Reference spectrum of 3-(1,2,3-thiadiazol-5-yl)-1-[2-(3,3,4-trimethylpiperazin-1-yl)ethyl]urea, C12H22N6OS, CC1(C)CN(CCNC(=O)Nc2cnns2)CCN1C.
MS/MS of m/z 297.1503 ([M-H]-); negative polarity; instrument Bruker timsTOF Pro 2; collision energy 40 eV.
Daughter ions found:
abundant (> 30 %): 70.984 99.997 [C2H2N3S-]. less abundant (5–30 %): 71.992.
